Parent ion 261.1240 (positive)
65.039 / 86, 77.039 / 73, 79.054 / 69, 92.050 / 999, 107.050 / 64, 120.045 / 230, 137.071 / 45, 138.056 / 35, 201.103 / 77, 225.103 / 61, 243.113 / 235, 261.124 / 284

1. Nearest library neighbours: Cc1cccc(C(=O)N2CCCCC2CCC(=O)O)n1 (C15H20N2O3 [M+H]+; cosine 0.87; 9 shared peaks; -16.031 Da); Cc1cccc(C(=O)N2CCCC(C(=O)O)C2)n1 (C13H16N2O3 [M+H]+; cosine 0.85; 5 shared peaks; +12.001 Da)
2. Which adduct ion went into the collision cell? [M+H]+
3. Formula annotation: C14H16N2O3
4. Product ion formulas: 243.113 C14H15N2O2+, 201.103 C12H13N2O+, 120.045 C7H6NO+, 92.050 C6H6N+, 65.039 C5H5+
5. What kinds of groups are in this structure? carboxylic acid; amide; pyridine
6. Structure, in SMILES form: Cc1ccnc(C(=O)NC2CC2C2CC2C(=O)O)c1
7. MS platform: Bruker timsTOF Pro 2
8. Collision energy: 20/40/60 eV combined
9. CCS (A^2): 157.1
